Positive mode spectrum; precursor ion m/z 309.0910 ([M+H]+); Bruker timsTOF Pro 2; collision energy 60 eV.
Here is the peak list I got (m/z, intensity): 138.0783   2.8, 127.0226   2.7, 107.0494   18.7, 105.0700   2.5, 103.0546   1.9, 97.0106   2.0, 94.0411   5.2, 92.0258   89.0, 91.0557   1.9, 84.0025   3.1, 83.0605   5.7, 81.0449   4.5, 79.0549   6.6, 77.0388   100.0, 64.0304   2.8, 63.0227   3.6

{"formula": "C14H16N2O4S", "rdbe": "8", "smiles": "c1(S(=O)(=O)C(C)c2nc(C3CC3)no2)cccc(OC)c1"}
